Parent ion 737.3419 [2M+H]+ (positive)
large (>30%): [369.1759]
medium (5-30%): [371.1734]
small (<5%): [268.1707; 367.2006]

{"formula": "C20H24N4OS", "precursor_ion": "C40H49N8O2S2+", "fragments": "369.1759 C20H25N4OS+; 268.1707 C18H22NO+", "rdbe": "11", "name": "4-{4-[(4H-1,2,4-triazol-3-ylsulfanyl)methyl]benzoyl}-4-azatricyclo[4.3.1.1,3,8]undecane", "smiles": "O=C(c1ccc(CSc2nnc[nH]2)cc1)N1CC2CC3CC(C2)CC1C3", "instrument": "Bruker timsTOF Pro 2", "collision_energy": "40 eV", "ccs": "282.3"}
